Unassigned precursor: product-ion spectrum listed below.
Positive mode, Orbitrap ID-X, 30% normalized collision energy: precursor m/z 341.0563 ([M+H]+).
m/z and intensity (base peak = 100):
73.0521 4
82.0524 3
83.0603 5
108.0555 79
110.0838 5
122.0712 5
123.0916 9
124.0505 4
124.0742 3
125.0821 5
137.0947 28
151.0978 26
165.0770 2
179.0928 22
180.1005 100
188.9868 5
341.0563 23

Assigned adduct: [M+H]+. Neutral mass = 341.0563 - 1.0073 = 340.0490 Da.
64 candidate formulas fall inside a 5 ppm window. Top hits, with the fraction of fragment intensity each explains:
C13H14ClN4O3P -0.5 ppm, 100%
C14H14Cl2N4O2 -1.1 ppm, 100%
C9H11ClF2N6O4 -2.4 ppm, 100%
Candidate C14H14Cl2N4O2 preferred (-1.1 ppm, RDBE 9); candidates such as C13H14ClN4O3P achieve the same coverage only with more heteroatom kinds.
MS2 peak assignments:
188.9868 C8H7Cl2O+, loss of C6H8N4O
180.1005 C8H12N4O+, loss of C6H3Cl2O
179.0928 C8H11N4O+, loss of C6H4Cl2O
151.0978 C7H11N4+, loss of C7H4Cl2O2
125.0821 C5H9N4+, loss of C9H6Cl2O2
108.0555 C5H6N3+, loss of C9H9Cl2NO2
83.0603 C4H7N2+, loss of C10H8Cl2N2O2
73.0521 C3H7NO+, loss of C11H8Cl2N3O
The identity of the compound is CC(Oc1cc(Cl)ccc1Cl)C(=O)NN=Cc1ccnn1C, formula C14H14Cl2N4O2.
